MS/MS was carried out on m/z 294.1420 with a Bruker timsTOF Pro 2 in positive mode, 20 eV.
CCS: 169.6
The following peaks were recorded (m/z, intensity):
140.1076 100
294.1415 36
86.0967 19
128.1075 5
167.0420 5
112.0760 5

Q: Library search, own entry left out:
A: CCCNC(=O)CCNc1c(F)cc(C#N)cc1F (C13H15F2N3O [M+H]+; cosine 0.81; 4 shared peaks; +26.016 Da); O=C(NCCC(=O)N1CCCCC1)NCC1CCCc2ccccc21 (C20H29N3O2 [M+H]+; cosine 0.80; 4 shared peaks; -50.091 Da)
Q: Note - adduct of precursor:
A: [M+H]+
Q: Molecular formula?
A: C15H17F2N3O
Q: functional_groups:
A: amide; aniline nitrogen; nitrile; benzene ring; piperidine; aryl fluoride
Q: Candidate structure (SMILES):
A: N#Cc1cc(F)c(NCCC(=O)N2CCCCC2)c(F)c1
